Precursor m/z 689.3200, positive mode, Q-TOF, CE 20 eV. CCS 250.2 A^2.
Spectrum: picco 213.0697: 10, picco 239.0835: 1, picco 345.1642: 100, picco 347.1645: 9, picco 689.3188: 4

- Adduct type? [2M+H]+
- Molecule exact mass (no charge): 344.1558
- Which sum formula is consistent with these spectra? C19H24N2O2S
- Canonical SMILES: c1cc(CNC(=O)NC(C)c2cccc(C)c2C)ccc1S(C)=O
- Substance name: 1-[1-(2,3-dimethylphenyl)ethyl]-3-[(4-methanesulfinylphenyl)methyl]urea
